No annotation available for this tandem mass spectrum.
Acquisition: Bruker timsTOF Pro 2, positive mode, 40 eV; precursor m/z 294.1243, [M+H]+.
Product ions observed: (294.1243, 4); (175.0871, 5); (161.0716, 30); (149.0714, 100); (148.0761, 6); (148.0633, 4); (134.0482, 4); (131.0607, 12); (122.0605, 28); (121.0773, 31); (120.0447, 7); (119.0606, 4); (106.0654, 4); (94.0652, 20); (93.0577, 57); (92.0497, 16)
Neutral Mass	293.1164
Precursor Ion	C17H16N3O2+
Fragments	161.0716 C9H9N2O+; 149.0714 C8H9N2O+; 131.0607 C8H7N2+; 122.0605 C7H8NO+; 121.0773 C7H9N2+; 94.0652 C6H8N+; 93.0577 C6H7N+; 92.0497 C6H6N+
Formula	C17H15N3O2
Rdbe	12
Smiles	Cc1ccc(C(=O)N2CC(Oc3ccc(C#N)cc3)C2)cn1
